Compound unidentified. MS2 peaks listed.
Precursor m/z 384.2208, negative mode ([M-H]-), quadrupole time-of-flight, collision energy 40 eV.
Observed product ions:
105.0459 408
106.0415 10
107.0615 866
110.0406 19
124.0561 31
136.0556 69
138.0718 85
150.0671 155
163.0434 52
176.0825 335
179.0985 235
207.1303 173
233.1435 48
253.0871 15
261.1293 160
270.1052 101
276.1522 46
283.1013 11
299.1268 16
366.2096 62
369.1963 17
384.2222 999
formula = C21H28FN5O
smiles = CCN1CCN(c2ccc(F)cc2C(C)NC(=O)c2n[nH]c3c2CCC3)CC1
